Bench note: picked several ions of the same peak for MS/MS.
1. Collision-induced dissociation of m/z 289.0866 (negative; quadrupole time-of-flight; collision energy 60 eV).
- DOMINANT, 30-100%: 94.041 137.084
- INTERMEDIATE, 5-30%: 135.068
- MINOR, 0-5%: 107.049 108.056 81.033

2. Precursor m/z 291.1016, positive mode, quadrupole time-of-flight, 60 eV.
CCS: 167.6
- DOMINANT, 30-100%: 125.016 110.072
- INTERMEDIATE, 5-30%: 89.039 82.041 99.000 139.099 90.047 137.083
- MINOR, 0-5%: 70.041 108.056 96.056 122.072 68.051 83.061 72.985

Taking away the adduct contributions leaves 290.0939 from 289.0866 as [M-H]-; 290.0943 from 291.1016 as [M+H]+.
FORMULA	C14H15ClN4O
FRAGMENTS	from the [M+H]+ precursor, 139.099 C6H11N4+; 125.016 C7H6Cl+; 110.072 C5H8N3+; 89.039 C7H5+; 82.041 C3H4N3+
SMILES	c1(CC(=O)N2CCC(c3nnc[nH]3)C2)ccc(Cl)cc1
